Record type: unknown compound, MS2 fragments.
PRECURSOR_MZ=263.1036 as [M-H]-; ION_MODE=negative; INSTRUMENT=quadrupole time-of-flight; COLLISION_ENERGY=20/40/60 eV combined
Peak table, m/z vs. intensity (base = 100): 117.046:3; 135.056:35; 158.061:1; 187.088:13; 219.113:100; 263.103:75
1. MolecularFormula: C13H16N2O4
2. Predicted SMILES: COC1(C(=O)O)CCN(C(=O)c2cccc(C)n2)C1
